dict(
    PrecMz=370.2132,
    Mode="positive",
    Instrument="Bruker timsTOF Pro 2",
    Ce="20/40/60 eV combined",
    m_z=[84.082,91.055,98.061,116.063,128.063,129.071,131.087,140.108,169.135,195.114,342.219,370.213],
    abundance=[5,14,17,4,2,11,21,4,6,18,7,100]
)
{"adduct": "[M+H]+", "formula": "C21H27N3O3", "smiles": "O=C(C(=O)N1CCC(C(=O)N2CCCC2)C1)N1CC(Cc2ccccc2)C1"}
